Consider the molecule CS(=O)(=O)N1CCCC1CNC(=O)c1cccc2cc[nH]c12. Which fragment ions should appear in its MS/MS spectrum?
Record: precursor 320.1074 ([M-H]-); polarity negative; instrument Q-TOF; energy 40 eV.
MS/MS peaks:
strong (>30%): 242.1301 [C14H16N3O-]
medium (5-30%): 93.9963 [CH4NO2S-] 116.0504 [C8H6N-] 141.0456 [C9H5N2-] 159.0561 [C9H7N2O-]
weak (<5%): 173.0721 [C10H9N2O-] 224.1184 [C14H14N3-] 240.1143 [C14H14N3O-]
